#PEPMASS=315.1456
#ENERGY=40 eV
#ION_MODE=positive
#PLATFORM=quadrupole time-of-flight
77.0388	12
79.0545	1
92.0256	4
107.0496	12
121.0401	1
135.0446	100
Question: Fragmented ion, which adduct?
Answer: [M+H]+
Question: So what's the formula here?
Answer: C16H18N4O3
Question: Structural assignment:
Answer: n1cncc(C(=O)NCCNC(=O)c2ccc(OC)cc2)c1C
